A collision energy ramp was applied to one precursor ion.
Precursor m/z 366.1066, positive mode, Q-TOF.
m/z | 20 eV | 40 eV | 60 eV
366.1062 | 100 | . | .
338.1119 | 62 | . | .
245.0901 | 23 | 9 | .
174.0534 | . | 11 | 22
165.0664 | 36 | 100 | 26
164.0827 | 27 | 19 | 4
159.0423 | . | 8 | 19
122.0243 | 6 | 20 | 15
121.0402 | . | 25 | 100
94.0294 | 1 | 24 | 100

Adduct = [M+H]+
Fragments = 338.1119 C16H15F3N3O2+, 245.0901 C11H12F3N2O+, 174.0534 C8H7F3N+, 165.0664 C8H9N2O2+, 159.0423 C8H6F3+, 121.0402 C6H5N2O+
Formula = C17H14F3N3O3
Smiles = O=C1NCCN(C(=O)c2ncccc2O)C1c1ccc(C(F)(F)F)cc1
